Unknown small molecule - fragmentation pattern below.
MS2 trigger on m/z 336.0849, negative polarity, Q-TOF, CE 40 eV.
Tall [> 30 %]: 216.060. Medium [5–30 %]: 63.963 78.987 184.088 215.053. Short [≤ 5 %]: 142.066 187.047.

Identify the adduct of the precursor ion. [M-H]-. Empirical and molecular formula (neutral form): C15H19N3O2S2. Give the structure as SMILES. CS(=O)(=O)CCCSc1n[nH]c(-c2ccc3c(c2)CCC3)n1.
